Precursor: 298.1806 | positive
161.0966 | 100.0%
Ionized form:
[M+H]+
Monoisotopic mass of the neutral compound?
297.1729
Formula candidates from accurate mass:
C19H23NO2 (+1.5 ppm), C9H21F2N7O2 (+2.8 ppm), C11H27N3O4S (+3.7 ppm), C12H28FN3S2 (+8.3 ppm); 20 CHNOPSFCl formulas within 10 ppm
Identify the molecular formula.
C19H23NO2
Major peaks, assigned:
161.0966 C11H13O+
Structure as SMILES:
CC1(C)Cc2cc(CNCc3ccccc3CO)ccc2O1
Instrument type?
Bruker timsTOF Pro 2
Collision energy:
20 eV
Collision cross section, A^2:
178.9
